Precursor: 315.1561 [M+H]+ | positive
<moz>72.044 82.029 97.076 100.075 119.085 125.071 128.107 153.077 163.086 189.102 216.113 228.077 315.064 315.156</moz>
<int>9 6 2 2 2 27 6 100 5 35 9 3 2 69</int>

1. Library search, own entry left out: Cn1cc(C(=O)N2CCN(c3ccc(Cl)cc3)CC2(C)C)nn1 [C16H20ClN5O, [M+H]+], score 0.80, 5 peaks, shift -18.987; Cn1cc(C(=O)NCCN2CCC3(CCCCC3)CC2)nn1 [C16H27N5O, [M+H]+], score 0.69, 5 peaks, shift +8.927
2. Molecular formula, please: C15H18N6O2
3. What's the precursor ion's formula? C15H19N6O2+
4. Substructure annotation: amide; furan; pyrazole
5. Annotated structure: Cc1nn(CCNC(=O)c2cn(C)nn2)c(C)c1-c1ccco1
6. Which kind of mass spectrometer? Orbitrap ID-X
7. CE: NCE 20%
